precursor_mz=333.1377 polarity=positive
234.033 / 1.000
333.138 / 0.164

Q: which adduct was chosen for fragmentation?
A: [M+H]+
Q: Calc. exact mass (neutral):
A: 332.1307
Q: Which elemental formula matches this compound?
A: C16H20N4O2S
Q: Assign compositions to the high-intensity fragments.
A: 234.033 C10H8N3O2S+
Q: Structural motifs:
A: amide, thioether, pyridine
Q: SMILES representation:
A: Cc1cccn2c(=O)nc(SCC(=O)NC3CCCCC3)nc12
Q: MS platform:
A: Orbitrap ID-X
Q: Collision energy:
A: 15% (normalized)
